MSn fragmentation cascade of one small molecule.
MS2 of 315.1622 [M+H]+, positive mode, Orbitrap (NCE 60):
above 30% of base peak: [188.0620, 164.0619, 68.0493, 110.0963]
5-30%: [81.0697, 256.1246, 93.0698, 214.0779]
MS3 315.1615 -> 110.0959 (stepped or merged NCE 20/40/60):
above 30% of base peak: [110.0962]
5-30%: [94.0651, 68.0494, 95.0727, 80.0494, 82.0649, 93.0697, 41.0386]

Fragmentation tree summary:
C17H20FN4O+ -(C10H8FN3O)-> C7H12N+
{"formula": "C17H19FN4O", "smiles": "CC(=O)N1CC2CC(C)N(c3ncnc4cc(F)ccc34)C2C1"}
